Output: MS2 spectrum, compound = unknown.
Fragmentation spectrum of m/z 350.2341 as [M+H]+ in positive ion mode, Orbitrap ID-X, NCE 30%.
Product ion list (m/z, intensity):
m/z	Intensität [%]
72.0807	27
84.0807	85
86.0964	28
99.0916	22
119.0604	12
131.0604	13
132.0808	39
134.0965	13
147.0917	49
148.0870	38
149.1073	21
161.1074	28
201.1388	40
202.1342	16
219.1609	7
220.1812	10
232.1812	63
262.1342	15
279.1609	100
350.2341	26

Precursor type [M+H]+; M(neutral) = 350.2341 - 1.0073 = 349.2268 Da.
9 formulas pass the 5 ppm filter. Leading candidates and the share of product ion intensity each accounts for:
C21H27N5 +0.5 ppm, 100%
C17H32FNO5 +1.1 ppm, 38%
C18H28FN5O -2.8 ppm, 82%
C20H32ClN3 -4.7 ppm, 80%
We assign C21H27N5, which fits the MS/MS peaks best (+0.5 ppm; RDBE = 11).
Observed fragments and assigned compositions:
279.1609 C17H19N4+, loss of C4H9N
232.1812 C14H22N3+, loss of C7H6N2
201.1388 C13H17N2+, loss of C8H11N3
147.0917 C9H11N2+, loss of C12H17N3
84.0807 C5H10N+, loss of C16H18N4
Portions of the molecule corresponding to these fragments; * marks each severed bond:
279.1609 *N(Cc1nc2ccccc2[nH]1)C1CCCc2cccnc21
232.1812 *CN(CCCCN)C1CCCc2cccnc21
147.0917 *N(*)C1CCCc2cccnc21
All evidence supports C21H27N5 with the connectivity NCCCCN(Cc1nc2ccccc2[nH]1)C1CCCc2cccnc21.
What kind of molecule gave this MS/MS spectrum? Organoheterocyclic compounds > Quinolines and derivatives > Aminoquinolines and derivatives
